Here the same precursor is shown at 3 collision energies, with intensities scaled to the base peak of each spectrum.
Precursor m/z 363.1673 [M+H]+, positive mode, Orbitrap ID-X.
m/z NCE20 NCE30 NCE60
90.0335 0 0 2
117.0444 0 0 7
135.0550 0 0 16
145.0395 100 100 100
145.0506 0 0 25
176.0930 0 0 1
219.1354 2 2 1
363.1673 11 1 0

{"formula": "C18H18N8O", "smiles": "Cn1ncc2c(N3CCN(C(=O)c4ccc5nc[nH]c5c4)CC3)ncnc21"}
